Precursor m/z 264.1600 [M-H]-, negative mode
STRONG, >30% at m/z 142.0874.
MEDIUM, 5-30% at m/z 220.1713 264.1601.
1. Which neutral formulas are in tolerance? C9H24N5O2P (+1.9 ppm), C15H23NO3 (-2.0 ppm), C8H20FN7O2 (+3.9 ppm), C12H24FNO4 (-6.3 ppm), C13H22F3NO (+7.3 ppm); 10 CHNOPSFCl formulas within 10 ppm
2. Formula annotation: C15H23NO3
3. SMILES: CC1CCC(C(=O)O)CN1C(=O)CC1=CCCCC1
4. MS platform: Bruker timsTOF Pro 2
5. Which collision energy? 20 eV
6. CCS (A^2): 178.5
